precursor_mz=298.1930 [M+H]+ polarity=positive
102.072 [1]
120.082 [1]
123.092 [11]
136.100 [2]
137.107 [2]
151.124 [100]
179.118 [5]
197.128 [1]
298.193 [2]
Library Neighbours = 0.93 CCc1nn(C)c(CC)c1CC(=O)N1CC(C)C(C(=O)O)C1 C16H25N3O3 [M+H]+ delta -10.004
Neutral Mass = 297.1853
Candidate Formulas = C8H24FN9S (-0.7 ppm), C15H24FN3O2 (+1.6 ppm), C13H29FNO3P (-4.0 ppm); 14 CHNOPSFCl formulas within 10 ppm
Formula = C15H24FN3O2
Smiles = CCc1nn(C)c(CC)c1CC(=O)N1CC(F)CC1CO
Instrument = Bruker timsTOF Pro 2
Collision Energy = 40 eV
Ccs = 172.7
